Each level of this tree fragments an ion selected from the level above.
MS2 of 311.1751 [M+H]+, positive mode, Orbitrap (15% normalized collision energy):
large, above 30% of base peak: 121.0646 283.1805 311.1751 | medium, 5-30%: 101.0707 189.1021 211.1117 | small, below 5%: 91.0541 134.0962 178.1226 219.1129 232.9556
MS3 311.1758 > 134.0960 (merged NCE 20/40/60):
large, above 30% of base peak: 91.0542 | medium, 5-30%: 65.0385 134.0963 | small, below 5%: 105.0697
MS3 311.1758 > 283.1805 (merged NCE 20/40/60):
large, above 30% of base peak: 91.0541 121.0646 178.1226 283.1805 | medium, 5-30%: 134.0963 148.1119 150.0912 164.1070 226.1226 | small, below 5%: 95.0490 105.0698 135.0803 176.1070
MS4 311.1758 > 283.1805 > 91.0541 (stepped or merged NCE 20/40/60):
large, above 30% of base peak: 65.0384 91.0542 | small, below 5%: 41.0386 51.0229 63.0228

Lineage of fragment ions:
C19H23N2O2+ -(C10H11NO2)-> C9H12N+
C19H23N2O2+ -(CO)-> C18H23N2O+ -(C11H16N2O)-> C7H7+
formula: C19H22N2O2
smiles: COc1cccc(CN2CCN(Cc3ccccc3)C(=O)C2)c1
